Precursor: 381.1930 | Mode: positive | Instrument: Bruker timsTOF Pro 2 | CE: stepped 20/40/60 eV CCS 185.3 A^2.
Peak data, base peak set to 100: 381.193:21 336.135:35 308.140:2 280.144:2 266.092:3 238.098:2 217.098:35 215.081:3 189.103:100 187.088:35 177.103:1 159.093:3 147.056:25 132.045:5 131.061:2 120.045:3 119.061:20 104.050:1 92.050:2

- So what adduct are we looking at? [M+H]+
- What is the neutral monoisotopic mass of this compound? 380.1848
- Formula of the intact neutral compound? C21H24N4O3
- Key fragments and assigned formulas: 217.098 C12H13N2O2+; 189.103 C11H13N2O+; 187.088 C11H11N2O+
- Best-matching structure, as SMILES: CCCn1c(=O)n(CC(=O)Nc2cccc(C(=O)N(C)C)c2)c2ccccc21
